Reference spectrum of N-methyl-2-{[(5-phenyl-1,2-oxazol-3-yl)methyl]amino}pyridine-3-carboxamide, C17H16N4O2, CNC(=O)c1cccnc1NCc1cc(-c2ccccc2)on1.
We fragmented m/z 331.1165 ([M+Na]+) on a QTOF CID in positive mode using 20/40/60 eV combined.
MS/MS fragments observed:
mass/charge: 78.034, 106.029, 110.060, 121.040, 133.040, 146.070, 164.082, 172.028, 186.064, 226.075, 331.117
intensity: 7, 16, 4, 15, 30, 4, 40, 13, 27, 28, 100
assignment: C5H4N+, C6H4NO+, -, C6H5N2O+, C7H5N2O+, C8H8N3+, C8H10N3O+, -, C8H9N3NaO+, -, C17H16N4NaO2+
Ion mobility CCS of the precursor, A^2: 183.4
